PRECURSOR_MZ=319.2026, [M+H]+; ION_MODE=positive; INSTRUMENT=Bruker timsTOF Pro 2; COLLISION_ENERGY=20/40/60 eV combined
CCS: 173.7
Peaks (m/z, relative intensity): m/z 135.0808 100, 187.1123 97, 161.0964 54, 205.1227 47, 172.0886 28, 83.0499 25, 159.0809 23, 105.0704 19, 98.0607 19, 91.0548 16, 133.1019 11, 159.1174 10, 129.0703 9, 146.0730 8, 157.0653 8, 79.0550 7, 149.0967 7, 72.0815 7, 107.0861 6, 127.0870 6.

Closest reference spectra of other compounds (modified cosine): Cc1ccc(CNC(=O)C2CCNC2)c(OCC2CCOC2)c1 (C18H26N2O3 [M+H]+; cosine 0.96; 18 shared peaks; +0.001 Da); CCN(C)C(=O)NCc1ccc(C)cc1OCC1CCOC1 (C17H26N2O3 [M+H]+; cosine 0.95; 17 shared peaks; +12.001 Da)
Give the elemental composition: C18H26N2O3
Which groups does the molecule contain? urea, benzene ring
Structure, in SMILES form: Cc1ccc(CNC(=O)N(C)C2CC2)c(OCC2CCOC2)c1
